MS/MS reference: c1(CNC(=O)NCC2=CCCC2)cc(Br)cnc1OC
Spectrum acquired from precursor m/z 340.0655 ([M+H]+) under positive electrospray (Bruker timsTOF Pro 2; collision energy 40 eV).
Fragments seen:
169.961(100) [C6H5BrN+], 199.971(49) [C7H7BrNO+], 171.976(22) [C6H7BrN+], 187.971(9) [C6H7BrNO+], 98.097(8) [C6H12N+], 81.071(8) [C6H9+], 90.035(6) [C6H4N+], 91.042(5) [C6H5N+], 93.058(5) [C6H7N+], 92.049(3) [C6H6N+], 142.950(2)
